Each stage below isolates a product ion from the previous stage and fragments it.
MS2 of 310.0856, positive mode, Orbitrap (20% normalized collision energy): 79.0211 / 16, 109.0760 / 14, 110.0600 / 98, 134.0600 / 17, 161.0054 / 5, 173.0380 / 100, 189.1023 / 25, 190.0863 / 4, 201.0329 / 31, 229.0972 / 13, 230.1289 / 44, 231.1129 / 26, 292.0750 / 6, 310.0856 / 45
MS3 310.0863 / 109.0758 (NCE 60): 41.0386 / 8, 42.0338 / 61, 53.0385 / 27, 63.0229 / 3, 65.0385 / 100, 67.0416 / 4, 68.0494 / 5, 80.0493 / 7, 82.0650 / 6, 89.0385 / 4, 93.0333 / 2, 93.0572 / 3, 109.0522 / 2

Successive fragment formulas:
C13H16N3O4S+, minus C7H7NO4S gives C6H9N2+
Adduct: [M+H]+
Formula: C13H15N3O4S
Smiles: CC1=NS(=O)(=O)NC(C)=C1CC(=O)Nc1cccc(O)c1
